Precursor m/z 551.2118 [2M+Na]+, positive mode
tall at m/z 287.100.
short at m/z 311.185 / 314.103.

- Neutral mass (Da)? 264.1110
- So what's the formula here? C13H16N2O4
- Which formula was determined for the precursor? C26H32N4NaO8+
- Give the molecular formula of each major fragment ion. 287.100 C13H16N2NaO4+
- RDBE: 7
- Instrument: Bruker timsTOF Pro 2
- Collision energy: 20/40/60 eV combined
- CCS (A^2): 227.3
